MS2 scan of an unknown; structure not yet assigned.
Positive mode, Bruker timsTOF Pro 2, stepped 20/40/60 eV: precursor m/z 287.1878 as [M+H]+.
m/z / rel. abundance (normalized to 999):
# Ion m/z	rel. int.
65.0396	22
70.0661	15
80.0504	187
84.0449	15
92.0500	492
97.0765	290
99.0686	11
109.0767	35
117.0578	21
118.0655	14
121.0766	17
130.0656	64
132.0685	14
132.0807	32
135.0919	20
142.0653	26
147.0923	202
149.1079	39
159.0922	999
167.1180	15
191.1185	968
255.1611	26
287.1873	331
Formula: C16H22N4O
Smiles: COC1CC(c2nc(C)c(C)[nH]2)N(Cc2ccccn2)C1
